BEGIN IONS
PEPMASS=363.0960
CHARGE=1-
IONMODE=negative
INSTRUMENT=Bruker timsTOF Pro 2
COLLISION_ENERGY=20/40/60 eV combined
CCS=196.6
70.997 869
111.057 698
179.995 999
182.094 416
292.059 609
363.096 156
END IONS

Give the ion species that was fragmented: [M-H]-. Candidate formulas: C16H20N4O2S2 (+1.4 ppm), C11H24O11S (-1.8 ppm), C12H25FO7S2 (+1.9 ppm), C13H24ClF2O5P (+4.1 ppm), C14H17N6O4P (-4.4 ppm); 132 CHNOPSFCl formulas within 10 ppm. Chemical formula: C16H20N4O2S2. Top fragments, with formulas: 292.059 C13H14N3OS2-; 179.995 C8H6NS2-; 111.057 C5H7N2O-. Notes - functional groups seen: amide; urea; pyrrolidine; thiophene; thiazole. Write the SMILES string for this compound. CCNC(=O)N1CCC(NC(=O)c2sc(-c3ccsc3)nc2C)C1.
